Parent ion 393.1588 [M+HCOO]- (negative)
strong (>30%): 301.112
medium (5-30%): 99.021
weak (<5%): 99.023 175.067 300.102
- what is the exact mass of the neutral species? 348.1598
- Formulas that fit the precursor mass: C12H24F4N4OS (-0.3 ppm), C11H27Cl2FN6O (-0.4 ppm), C14H22F2N4O4 (-0.9 ppm), C17H21FN4O3 (+2.4 ppm); 57 CHNOPSFCl formulas within 10 ppm
- Predicted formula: C17H21FN4O3
- PRECURSOR_FORMULA: C18H22FN4O5-
- Formula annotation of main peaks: 301.112 C15H14FN4O2-
- Double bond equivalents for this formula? 9
- Resolved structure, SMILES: c1(C)c(C(C)NC(=O)CNC(=O)OCC)cnn1-c1ccc(F)cc1
- Instrument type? Bruker timsTOF Pro 2
- Energy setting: stepped 20/40/60 eV
- CCS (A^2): 191.4
